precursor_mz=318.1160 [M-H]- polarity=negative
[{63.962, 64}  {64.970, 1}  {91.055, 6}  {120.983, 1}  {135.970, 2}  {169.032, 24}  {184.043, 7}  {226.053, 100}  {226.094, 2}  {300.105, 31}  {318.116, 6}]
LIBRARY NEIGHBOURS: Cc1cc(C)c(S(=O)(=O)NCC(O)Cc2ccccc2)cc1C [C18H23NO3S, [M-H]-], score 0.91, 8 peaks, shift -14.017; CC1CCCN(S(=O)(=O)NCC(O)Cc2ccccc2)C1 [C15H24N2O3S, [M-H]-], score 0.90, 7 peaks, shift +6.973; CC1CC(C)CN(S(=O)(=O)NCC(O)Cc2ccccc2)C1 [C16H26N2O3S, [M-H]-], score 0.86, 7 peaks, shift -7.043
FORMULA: C17H21NO3S
GROUPS: alcohol; sulfonamide; benzene ring
SMILES: Cc1cccc(CS(=O)(=O)NCC(O)Cc2ccccc2)c1
INSTRUMENT: Orbitrap ID-X
COLLISION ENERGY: 30% (normalized)
